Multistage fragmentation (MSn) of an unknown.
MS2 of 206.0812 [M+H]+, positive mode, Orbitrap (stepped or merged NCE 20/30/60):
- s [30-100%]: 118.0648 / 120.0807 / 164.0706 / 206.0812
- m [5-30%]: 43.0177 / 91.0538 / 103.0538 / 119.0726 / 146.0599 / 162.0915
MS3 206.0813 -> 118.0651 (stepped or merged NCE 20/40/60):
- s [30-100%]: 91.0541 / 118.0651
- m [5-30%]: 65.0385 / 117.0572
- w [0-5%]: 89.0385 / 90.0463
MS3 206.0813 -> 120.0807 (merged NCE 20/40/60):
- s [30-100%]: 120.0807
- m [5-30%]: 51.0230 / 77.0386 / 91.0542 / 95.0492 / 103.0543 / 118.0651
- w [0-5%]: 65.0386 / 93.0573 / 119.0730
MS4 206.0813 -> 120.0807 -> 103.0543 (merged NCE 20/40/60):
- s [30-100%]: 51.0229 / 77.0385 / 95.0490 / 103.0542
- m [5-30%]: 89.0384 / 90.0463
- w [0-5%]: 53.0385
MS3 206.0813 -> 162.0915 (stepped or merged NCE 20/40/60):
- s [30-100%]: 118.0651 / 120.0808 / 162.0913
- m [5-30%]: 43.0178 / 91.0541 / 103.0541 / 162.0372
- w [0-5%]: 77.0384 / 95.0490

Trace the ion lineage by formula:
C11H12NO3+ -(C3H4O3)-> C8H8N+
C11H12NO3+ -(C3H2O3)-> C8H10N+ -(H3N)-> C8H7+
C11H12NO3+ -(CO2)-> C10H12NO+
What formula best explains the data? C11H11NO3
Can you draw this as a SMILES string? CC(=O)N1CCc2cc(C(=O)O)ccc21
